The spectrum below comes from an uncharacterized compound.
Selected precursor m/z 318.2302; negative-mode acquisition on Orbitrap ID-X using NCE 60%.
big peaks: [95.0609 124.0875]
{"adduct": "[M-H]-", "precursor_ion": "C17H28N5O-", "formula": "C17H29N5O", "groups": "tertiary amine, urea, piperidine, pyrazole", "smiles": "CCc1cc(CNC(=O)NC2CCN(C3CCCC3)CC2)[nH]n1"}
